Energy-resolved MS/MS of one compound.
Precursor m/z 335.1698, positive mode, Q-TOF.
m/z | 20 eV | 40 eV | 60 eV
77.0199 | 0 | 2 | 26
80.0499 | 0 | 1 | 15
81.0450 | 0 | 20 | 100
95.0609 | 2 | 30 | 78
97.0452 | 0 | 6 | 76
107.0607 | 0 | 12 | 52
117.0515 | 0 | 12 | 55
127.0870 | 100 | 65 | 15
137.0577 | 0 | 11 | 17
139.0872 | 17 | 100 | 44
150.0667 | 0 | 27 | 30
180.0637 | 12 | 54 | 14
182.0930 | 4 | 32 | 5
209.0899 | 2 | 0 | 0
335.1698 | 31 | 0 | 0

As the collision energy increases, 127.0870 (C6H11N2O+) gives way to 81.0450 (C4H5N2+) as the dominant ion.
adduct: [M+H]+
formula: C14H21F3N4O2
smiles: COCCn1cc(CNC(=O)N2CCCC(C(F)(F)F)C2)cn1
name: N-{[1-(2-methoxyethyl)-1H-pyrazol-4-yl]methyl}-3-(trifluoromethyl)piperidine-1-carboxamide
